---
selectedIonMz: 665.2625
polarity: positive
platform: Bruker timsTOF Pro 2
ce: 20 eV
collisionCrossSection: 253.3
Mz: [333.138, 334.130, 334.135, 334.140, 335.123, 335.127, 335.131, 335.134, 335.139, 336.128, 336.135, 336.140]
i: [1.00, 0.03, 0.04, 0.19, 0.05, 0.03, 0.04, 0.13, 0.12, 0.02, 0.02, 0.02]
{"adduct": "[2M+H]+", "formula": "C18H21ClN2O2"}
